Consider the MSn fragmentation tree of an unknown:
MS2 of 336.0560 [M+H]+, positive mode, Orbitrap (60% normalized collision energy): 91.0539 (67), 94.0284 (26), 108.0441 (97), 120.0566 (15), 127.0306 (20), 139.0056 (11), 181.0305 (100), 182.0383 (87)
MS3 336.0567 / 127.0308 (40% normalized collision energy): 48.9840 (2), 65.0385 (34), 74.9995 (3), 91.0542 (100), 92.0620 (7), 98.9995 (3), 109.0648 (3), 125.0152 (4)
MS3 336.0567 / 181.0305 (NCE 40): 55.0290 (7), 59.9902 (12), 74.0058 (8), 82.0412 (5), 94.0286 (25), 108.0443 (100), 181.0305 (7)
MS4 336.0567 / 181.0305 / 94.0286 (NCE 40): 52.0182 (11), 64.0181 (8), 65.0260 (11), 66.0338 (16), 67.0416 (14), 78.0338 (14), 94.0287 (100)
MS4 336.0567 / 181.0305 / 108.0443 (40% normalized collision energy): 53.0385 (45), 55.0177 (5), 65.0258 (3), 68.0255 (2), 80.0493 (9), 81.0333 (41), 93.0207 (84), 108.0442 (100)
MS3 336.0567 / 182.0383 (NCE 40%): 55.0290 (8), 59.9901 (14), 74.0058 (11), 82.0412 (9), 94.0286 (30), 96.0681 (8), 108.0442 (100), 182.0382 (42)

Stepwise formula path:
C15H15ClN3O2S+, minus C8H7N3O2S gives C7H8Cl+
C15H15ClN3O2S+, minus C8H8ClO gives C7H7N3OS+
C15H15ClN3O2S+, minus C8H7ClO gives C7H8N3OS+
formula: C15H14ClN3O2S
smiles: Cn1c(SCCOc2ccc(Cl)cc2)nnc1-c1ccco1
